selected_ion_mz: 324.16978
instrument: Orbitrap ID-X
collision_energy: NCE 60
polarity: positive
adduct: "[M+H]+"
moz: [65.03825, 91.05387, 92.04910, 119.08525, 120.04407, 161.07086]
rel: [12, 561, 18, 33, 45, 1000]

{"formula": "C19H21N3O2", "smiles": "CCC(C(=O)NCc1cc(-c2ccco2)n(C)n1)c1ccccc1"}
